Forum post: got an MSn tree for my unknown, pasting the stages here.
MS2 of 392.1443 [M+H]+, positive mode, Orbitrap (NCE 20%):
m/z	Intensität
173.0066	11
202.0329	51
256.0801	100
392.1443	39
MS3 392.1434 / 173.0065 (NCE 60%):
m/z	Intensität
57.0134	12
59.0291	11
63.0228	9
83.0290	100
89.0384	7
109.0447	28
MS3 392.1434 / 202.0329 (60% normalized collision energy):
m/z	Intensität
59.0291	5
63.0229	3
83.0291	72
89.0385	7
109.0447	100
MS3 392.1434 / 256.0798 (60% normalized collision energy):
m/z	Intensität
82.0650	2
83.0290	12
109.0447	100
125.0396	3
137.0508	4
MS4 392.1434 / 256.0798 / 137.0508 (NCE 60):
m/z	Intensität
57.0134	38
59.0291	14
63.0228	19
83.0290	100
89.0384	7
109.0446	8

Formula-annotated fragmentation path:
C19H23FN3O3S+, minus C12H17N3O gives C7H6FO2S+
C19H23FN3O3S+, minus C11H14N2O gives C8H9FNO2S+
C19H23FN3O3S+, minus C7H8N2O gives C12H15FNO2S+, minus C8H4F gives C4H11NO2S+
What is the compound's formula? C19H22FN3O3S. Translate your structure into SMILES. Cc1cc(F)ccc1S(=O)(=O)N1CCC(COc2ccc(C3CC3)nn2)C1.
